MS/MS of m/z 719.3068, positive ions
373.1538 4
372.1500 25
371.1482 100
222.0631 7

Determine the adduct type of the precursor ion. [2M+Na]+. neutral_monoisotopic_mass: 348.1586. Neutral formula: C20H20N4O2. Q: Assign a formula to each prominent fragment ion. 371.1482 C20H20N4NaO2+; 222.0631 C11H9N3NaO+. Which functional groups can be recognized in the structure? phenol, urea, benzene ring, pyrazole. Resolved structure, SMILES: O=C(Nc1ccn(Cc2ccccc2)n1)N1CCc2ccc(O)cc2C1. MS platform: Bruker timsTOF Pro 2. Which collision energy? 40 eV. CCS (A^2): 259.3.
